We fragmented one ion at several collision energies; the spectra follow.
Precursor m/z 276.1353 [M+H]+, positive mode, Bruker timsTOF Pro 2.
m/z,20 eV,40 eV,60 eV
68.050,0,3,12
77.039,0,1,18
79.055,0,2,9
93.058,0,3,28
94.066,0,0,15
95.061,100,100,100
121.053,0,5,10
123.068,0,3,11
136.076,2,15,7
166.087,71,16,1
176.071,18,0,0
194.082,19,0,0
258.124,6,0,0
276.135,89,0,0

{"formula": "C14H17N3O3", "smiles": "COc1cc(NC(=O)Cn2cc(C)cn2)cc(OC)c1"}
